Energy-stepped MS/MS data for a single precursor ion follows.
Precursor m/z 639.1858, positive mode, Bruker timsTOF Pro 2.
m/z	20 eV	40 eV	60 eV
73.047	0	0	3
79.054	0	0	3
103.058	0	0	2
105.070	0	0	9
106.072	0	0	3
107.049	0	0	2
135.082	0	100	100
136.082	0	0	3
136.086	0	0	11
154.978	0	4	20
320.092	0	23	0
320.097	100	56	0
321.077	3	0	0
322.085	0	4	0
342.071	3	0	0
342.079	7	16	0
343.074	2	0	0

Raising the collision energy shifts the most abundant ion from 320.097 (C16H18NO4S+) to 135.082 (C9H11O+).
ADDUCT: [2M+H]+
FRAGMENTS: 320.097 C16H18NO4S+; 154.978 C6H3O3S+; 135.082 C9H11O+
FORMULA: C16H17NO4S
SMILES: COc1ccccc1CCN(C)C(=O)c1ccc(C(=O)O)s1
